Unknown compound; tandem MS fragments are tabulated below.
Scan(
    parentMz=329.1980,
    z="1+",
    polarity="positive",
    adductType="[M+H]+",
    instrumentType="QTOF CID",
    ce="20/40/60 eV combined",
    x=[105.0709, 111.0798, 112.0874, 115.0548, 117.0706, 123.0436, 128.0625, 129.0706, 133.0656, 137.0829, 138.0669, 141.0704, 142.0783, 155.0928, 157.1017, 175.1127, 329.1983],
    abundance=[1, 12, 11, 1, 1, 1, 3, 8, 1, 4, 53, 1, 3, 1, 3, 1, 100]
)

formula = C18H24N4O2
smiles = CCC1(CNC(=O)c2c(C)nn(C)c2N)OCCc2ccccc21
